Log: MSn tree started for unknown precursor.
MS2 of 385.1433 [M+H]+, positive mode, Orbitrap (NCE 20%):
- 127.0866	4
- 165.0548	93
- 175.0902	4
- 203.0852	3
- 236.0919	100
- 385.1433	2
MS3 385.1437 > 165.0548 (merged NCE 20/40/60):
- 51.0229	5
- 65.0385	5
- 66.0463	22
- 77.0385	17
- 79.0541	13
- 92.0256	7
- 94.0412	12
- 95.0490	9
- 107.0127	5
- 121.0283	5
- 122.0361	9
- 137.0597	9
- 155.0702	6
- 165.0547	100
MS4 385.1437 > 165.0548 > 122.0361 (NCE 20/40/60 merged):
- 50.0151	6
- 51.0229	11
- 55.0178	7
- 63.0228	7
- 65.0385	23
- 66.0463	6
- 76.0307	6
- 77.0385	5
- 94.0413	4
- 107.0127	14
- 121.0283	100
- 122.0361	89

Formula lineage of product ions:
C17H25N2O6S+ -(C8H16N2O3S)-> C9H9O3+ -(C2H3O)-> C7H6O2+
1. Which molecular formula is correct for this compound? C17H24N2O6S
2. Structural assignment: COc1ccc(C(=O)NCCC(=O)NC(CCSC)C(=O)O)cc1OC
